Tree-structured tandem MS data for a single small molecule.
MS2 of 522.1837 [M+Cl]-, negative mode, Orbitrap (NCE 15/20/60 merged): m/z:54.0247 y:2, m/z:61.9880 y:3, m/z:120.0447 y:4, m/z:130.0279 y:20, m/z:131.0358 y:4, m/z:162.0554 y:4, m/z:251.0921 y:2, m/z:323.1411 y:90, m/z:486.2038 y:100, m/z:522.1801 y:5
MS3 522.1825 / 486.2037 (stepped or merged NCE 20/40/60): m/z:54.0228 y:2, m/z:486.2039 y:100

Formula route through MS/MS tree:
C26H26ClFN7O2-, minus ClH gives C26H25FN7O2-
Question: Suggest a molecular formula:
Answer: C26H26FN7O2
Question: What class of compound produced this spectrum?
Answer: Diazinanes / Piperazines
Question: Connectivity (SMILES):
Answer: C=CC(=O)Nc1cccc(Oc2nc(Nc3ccc(N4CCN(C)CC4)c(F)c3)nc3[nH]ccc23)c1
Question: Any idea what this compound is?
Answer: Avitinib
